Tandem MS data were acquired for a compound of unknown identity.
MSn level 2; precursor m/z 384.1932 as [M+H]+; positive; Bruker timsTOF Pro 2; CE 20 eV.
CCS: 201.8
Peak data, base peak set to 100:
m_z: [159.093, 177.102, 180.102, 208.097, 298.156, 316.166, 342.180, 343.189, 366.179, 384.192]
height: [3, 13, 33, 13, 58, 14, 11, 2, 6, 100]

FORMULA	C21H25N3O4
SMILES	CC1CC(=O)Nc2ccccc2N1C(=O)CN1C(=O)CC2(CCCCC2)C1=O
